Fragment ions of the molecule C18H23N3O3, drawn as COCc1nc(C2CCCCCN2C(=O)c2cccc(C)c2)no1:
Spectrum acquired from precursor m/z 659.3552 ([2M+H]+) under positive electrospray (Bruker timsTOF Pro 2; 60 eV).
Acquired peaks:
x = 91.055 height = 66, x = 119.049 height = 1000, x = 216.139 height = 75
CCS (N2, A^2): 259.3
